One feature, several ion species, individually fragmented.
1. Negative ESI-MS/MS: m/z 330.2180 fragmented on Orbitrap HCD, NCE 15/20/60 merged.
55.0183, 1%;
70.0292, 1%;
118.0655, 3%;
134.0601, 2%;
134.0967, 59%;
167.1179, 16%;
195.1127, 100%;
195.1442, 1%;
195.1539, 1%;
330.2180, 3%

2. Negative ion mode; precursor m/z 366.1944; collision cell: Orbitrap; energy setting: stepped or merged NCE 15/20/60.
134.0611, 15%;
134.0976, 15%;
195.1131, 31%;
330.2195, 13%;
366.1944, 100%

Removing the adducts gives 331.2253 from 330.2180 as [M-H]-, 331.2250 from 366.1944 as [M+Cl]-.
Formula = C19H29N3O2
Fragments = from the [M+Cl]- precursor, 330.2195 C19H28N3O2-, 195.1131 C10H15N2O2-, 134.0976 C9H12N-, 134.0611 C8H8NO-
Smiles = CC(C)c1ccc(NC(=O)CCC(=O)NCCN2CCCC2)cc1
